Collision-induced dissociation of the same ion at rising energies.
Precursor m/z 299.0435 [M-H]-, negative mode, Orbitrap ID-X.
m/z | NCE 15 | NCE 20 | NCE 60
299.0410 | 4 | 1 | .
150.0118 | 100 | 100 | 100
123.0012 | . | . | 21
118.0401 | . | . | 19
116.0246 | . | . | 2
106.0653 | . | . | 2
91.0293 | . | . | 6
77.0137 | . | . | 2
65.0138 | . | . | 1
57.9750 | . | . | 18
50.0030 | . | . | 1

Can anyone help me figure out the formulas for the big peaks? 57.9750 CNS-. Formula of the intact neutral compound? C14H12N4S2. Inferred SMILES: Cc1ccc(NC(=S)Nc2ccc3nsnc3c2)cc1.
